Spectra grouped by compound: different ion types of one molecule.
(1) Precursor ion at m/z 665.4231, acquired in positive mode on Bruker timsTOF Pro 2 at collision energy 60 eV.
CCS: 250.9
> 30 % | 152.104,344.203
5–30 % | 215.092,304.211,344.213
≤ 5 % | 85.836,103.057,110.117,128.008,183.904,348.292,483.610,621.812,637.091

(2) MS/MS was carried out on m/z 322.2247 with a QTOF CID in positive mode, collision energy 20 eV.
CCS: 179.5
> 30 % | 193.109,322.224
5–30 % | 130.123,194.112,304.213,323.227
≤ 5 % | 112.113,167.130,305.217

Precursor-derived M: 321.2169 from 665.4231 as [2M+Na]+; 321.2174 from 322.2247 as [M+H]+.
Question: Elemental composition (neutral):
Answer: C16H27N5O2
Question: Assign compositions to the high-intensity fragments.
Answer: from the [2M+Na]+ precursor, 304.211 C14H27N5NaO+; 215.092 C9H12N4NaO+; 152.104 C7H15NNaO+
Question: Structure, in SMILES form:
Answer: O=C(NCc1cc(C)nc(N(C)C)n1)N1CCCC1C(C)(C)O
